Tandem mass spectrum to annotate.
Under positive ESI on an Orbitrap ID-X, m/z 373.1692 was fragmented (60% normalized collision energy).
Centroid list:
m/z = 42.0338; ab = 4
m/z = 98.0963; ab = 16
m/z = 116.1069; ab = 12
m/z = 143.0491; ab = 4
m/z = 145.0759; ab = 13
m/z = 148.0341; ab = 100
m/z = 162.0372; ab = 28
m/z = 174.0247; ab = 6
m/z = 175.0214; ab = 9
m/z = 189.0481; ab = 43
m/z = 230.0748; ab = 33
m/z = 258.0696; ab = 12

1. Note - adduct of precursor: [M+H]+
2. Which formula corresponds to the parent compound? C19H24N4O2S
3. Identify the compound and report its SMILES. Cc1cccc(C(c2sc3nc(C)nn3c2O)N2CC(C)OC(C)C2)c1
